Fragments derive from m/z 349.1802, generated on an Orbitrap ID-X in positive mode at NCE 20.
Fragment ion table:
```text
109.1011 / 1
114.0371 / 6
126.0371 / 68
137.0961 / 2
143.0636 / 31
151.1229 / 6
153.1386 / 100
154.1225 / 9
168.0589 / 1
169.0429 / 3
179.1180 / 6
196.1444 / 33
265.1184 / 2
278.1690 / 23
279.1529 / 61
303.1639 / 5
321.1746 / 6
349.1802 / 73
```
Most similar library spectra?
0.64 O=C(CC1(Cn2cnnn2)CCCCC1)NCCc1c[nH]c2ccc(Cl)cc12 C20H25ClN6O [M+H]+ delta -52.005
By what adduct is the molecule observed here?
[M+H]+
Deduce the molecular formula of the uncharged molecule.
C16H24N6OS
Exercise: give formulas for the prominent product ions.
279.1529 C15H23N2OS+, 154.1225 C9H16NO+, 143.0636 C6H11N2S+, 126.0371 C6H8NS+, 114.0371 C5H8NS+
Assigned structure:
Cc1csc(CCNC(=O)CC2(Cn3cnnn3)CCCCC2)n1
